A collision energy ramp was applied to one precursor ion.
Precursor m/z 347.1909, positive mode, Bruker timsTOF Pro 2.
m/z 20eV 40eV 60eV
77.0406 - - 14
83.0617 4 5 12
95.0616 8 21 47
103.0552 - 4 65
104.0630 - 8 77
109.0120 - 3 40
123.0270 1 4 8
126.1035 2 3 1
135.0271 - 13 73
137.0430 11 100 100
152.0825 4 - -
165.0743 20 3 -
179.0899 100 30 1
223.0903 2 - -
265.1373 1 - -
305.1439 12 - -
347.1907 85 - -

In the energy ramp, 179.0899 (C11H15S+) starts as the base peak and 137.0430 (C8H9S+) ends as it.
1. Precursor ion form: [M+H]+
2. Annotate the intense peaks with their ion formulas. 305.1439 C15H21N4OS+; 179.0899 C11H15S+; 165.0743 C10H13S+; 137.0430 C8H9S+; 135.0271 C8H7S+; 109.0120 C6H5S+; 104.0630 C8H8+; 103.0552 C8H7+
3. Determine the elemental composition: C18H26N4OS
4. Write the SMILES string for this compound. CC(C)Sc1ccc(C(C)NC(=O)N(C)Cc2cnn(C)c2)cc1
